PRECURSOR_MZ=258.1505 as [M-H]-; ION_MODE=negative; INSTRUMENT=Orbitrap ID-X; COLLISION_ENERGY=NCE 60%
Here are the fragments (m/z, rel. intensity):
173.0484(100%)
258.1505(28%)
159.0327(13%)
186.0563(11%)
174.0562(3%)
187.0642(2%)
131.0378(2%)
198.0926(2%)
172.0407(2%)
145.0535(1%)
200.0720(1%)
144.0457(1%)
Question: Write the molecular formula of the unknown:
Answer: C16H21NO2
Question: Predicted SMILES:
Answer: CCCCCCCc1[nH]c2ccccc2c(=O)c1O
Question: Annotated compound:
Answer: 2-HEPTYL-3-HYDROXY-4-QUINOLONE
